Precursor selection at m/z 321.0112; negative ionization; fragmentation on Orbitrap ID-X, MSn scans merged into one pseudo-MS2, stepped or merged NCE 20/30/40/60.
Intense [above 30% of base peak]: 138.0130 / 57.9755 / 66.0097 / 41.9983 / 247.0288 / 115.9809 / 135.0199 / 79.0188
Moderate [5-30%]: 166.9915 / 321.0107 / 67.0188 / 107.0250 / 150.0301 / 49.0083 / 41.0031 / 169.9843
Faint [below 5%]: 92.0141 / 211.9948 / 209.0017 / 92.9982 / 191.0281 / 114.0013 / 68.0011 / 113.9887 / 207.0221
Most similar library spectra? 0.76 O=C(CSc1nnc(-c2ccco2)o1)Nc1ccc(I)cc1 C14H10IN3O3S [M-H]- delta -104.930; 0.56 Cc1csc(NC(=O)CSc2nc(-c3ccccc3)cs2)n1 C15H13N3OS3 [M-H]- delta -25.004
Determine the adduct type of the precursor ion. [M-H]-
What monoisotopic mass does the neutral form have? 322.0194
Deduce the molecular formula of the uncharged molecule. C12H10N4O3S2
2D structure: o1cccc1-c1nnc(SCC(=O)Nc2nc(C)cs2)o1
Name: 2-[[5-(furan-2-yl)-1,3,4-oxadiazol-2-yl]sulfanyl]-N-(4-methyl-1,3-thiazol-2-yl)acetamide
